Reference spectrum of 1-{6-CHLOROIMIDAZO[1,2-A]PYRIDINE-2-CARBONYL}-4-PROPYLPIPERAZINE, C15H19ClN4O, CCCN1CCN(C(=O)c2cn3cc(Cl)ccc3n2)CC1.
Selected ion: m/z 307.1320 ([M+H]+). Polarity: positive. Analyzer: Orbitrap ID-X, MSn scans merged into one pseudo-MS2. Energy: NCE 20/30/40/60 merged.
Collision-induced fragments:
s [above 30% of base peak]: 178.0166 [C8H5ClN3+] / 222.0429 [C10H9ClN3O+] / 264.0897 [C13H15ClN3O+] | m [5-30%]: 45.0335 / 123.9948 / 143.0477 [C8H5N3+] / 151.0057 [C7H4ClN2+] / 179.0007 [C8H4ClN2O+] / 248.0585 [C12H11ClN3O+] / 307.1319 [C15H20ClN4O+] | w [below 5%]: 116.0368 [C7H4N2+] / 130.0054 / 289.1216 [C15H18ClN4+]
